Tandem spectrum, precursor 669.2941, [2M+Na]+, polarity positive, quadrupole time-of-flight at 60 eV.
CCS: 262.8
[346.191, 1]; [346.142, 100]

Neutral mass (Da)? 323.1521. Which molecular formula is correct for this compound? C20H21NO3.
